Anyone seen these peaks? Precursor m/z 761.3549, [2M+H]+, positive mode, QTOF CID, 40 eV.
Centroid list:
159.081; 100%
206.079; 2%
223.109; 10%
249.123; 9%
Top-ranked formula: C22H24N2O4. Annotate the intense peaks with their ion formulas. 249.123 C13H17N2O3+, 223.109 C11H15N2O3+, 159.081 C11H11O+. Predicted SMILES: CNC(=O)COc1cccc(CC(=O)NC(C)c2oc3ccccc3c2C)c1.
